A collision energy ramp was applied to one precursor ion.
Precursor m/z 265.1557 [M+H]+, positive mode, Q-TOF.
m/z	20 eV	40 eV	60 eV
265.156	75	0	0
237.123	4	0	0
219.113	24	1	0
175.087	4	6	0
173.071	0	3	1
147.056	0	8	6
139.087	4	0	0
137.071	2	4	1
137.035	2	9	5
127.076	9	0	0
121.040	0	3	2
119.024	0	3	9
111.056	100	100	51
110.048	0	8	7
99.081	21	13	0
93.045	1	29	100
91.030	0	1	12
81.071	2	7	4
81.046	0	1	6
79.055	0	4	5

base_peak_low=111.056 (C5H7N2O+); base_peak_high=93.045 (C5H5N2+)
1. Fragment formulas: 219.113 C12H15N2O2+, 111.056 C5H7N2O+, 99.081 C6H11O+, 93.045 C5H5N2+, 91.030 C5H3N2+
2. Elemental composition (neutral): C14H20N2O3
3. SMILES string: CCOc1ncccc1NC(=O)C1CCCOC1C
